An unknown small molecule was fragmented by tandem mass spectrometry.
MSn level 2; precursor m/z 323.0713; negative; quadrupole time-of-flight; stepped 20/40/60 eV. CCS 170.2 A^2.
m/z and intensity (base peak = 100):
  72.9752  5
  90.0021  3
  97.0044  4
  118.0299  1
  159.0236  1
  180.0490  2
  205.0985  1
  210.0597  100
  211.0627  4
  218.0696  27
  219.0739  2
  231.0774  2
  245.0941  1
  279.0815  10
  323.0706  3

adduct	[M-H]-
neutral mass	324.0780
precursor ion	C14H15N2O5S-
fragments	279.0815 C13H15N2O3S-, 218.0696 C11H10N2O3-, 72.9752 C2HOS-
neutral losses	CO2 (carbon dioxide) to 279.0815
formula	C14H16N2O5S
rdbe	8
groups	carboxylic acid; amide; lactam; methoxy; thioether; benzene ring
smiles	COc1ccc(CNC(=O)CN2CSCC2=O)cc1C(=O)O
